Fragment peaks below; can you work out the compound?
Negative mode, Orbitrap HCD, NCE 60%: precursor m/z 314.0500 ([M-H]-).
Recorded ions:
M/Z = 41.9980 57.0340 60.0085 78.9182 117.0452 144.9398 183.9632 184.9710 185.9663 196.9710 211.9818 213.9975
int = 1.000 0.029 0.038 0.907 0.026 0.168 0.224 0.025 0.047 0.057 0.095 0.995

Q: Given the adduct [M-H]-, what is the neutral mass? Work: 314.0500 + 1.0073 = 315.0573 Da.
The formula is C12H18BrN3O2 (-3.1 ppm, RDBE 5).
Identify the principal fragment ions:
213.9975 C7H9BrN3-, loss of a Boc group, as isobutene + CO2 (C5H8O2)
183.9632 C6H5BrN2-, loss of C6H12NO2
144.9398 C3H2BrN2-, loss of C9H15NO2
78.9182 Br-, loss of C12H17N3O2; bromide
41.9980 CNO-, loss of C11H17BrN2O; cyanate
Parts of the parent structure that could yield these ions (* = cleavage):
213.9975 *N1CCCC1c1ncc(Br)[nH]1
183.9632 *CCC(*)c1ncc(Br)[nH]1
144.9398 *c1ncc(Br)[nH]1
Candidate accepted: CC(C)(C)OC(=O)N1CCCC1c1ncc(Br)[nH]1, C12H18BrN3O2.
